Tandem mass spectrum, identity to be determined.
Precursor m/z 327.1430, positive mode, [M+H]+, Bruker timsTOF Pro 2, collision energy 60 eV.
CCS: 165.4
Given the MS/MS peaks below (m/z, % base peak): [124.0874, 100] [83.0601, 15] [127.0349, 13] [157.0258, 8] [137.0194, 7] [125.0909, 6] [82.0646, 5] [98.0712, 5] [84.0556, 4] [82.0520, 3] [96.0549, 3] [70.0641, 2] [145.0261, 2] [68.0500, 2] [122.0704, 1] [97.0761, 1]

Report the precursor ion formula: C15H18F3N4O+. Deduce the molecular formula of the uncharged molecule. C15H17F3N4O. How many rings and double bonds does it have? 8. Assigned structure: Cn1c(CNC(CO)c2cc(F)c(F)c(F)c2)nnc1C1CC1.
